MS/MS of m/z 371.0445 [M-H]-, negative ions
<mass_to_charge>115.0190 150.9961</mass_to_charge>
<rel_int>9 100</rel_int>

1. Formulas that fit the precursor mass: C11H18ClF4O5P (+0.3 ppm), C9H14F6N4OS2 (+1.2 ppm), C18H13ClN2O5 (+1.3 ppm), C10H20Cl2F2N2O4S (+7.8 ppm), C12H16ClF6O2P (+10.0 ppm); 188 CHNOPSFCl formulas within 10 ppm
2. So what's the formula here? C18H13ClN2O5
3. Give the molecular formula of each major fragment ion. 150.9961 C8H4ClO-, 115.0190 C8H3O-
4. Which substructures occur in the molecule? ester, amide, benzene ring, furan, aryl chloride
5. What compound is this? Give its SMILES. NC(=O)c1ccccc1NC(=O)COC(=O)c1cc2cc(Cl)ccc2o1
6. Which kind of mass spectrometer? Bruker timsTOF Pro 2
7. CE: 60 eV
8. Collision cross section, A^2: 190.1
